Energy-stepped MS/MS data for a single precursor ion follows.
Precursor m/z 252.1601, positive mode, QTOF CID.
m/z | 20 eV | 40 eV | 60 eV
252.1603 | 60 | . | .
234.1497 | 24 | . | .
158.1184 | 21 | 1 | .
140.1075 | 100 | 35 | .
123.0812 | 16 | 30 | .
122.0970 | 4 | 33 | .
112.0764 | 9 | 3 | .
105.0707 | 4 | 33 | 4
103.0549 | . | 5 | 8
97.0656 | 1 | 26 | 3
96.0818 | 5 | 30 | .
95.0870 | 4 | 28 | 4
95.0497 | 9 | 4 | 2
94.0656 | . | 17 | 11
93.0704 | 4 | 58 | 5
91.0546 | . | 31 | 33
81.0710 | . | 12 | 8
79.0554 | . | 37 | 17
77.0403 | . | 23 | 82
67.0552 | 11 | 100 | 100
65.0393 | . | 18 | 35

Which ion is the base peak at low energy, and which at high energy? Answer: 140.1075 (C8H14NO+) and 67.0552 (C5H7+), respectively.
Adduct	[M+H]+
Fragments	234.1497 C14H20NO2+, 158.1184 C8H16NO2+, 140.1075 C8H14NO+, 123.0812 C8H11O+, 122.0970 C8H12N+, 105.0707 C8H9+, 97.0656 C6H9O+, 96.0818 C6H10N+
Formula	C14H21NO3
Smiles	O=C(NC1CC(O)C12CCOCC2)C1CC=CC1
